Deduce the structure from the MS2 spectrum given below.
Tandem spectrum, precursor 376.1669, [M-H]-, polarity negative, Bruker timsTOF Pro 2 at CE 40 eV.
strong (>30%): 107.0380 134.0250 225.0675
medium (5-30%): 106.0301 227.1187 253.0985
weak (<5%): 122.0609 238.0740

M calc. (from [M-H]-): 376.1669 + 1.0073 = 377.1742 Da
We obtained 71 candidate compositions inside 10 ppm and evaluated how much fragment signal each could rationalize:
C22H23N3O3 +0.6 ppm, 100%
C15H23N9OS -1.2 ppm, 100%
C19H24FN3O4 -2.4 ppm, 100%
Parsimony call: C22H23N3O3 (+0.6 ppm, RDBE 13) beats C15H23N9OS, which covers the fragments equally but needs more heteroatom kinds.
Observed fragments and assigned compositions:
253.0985 C15H13N2O2-, loss of C7H9NO
238.0740 C14H10N2O2-, loss of C8H12NO
227.1187 C14H15N2O-, loss of C8H7NO2
225.0675 C13H9N2O2-, loss of C9H13NO
134.0250 C7H4NO2-, loss of C15H18N2O
122.0609 C7H8NO-, loss of C15H14N2O2
107.0380 C6H5NO-, loss of C16H17N2O2
106.0301 C6H4NO-, loss of C16H18N2O2
So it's COc1ccc(NC(=O)C2CCCN2C(=O)c2cn(C)c3ccccc23)cc1, which fits C22H23N3O3.
Alternative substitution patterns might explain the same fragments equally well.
